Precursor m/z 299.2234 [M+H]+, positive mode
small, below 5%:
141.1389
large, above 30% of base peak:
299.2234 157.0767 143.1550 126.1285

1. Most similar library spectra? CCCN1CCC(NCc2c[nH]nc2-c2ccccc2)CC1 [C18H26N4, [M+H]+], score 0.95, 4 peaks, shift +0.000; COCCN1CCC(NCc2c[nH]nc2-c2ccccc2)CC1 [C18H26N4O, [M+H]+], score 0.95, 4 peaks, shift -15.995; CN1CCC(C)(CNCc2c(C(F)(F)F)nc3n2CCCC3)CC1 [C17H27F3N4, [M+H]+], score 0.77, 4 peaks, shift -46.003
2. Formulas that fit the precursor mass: C18H26N4 (+1.3 ppm), C15H27FN4O (-2.6 ppm), C8H24F2N10 (+2.6 ppm), C17H31ClN2 (-4.9 ppm), C17H30O4 (+5.7 ppm); 6 CHNOPSFCl formulas within 10 ppm
3. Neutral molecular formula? C18H26N4
4. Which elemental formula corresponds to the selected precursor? C18H27N4+
5. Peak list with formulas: 157.0767 C10H9N2+; 143.1550 C8H19N2+; 126.1285 C8H16N+
6. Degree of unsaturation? 8
7. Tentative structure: CC(C)N1CCC(NCc2c[nH]nc2-c2ccccc2)CC1
8. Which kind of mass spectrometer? Bruker timsTOF Pro 2
9. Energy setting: 20 eV
10. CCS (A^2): 167.9
